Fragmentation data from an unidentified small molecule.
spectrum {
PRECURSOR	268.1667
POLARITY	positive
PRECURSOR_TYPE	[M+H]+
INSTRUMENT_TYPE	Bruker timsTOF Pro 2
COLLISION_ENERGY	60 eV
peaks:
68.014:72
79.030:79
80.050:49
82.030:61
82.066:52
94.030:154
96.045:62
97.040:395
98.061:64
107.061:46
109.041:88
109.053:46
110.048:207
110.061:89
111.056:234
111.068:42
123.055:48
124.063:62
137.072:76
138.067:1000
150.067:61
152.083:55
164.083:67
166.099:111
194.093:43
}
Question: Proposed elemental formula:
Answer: C13H21N3O3
Question: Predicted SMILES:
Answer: CCOc1cc(N2CCOC(COC)C2)nc(C)n1
